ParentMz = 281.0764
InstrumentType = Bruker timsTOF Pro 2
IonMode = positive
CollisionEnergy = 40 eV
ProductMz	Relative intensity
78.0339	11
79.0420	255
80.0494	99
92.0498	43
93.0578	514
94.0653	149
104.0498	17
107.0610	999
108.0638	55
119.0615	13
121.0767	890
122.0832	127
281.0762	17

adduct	[M+H]+
fragments	94.0653 C6H8N+, 93.0578 C6H7N+, 92.0498 C6H6N+, 80.0494 C5H6N+, 79.0420 C5H5N+
formula	C13H13FN2O2S
rdbe	8
groups	sulfonamide; benzene ring; pyridine; aryl fluoride
smiles	CN(Cc1cccnc1)S(=O)(=O)c1ccc(F)cc1
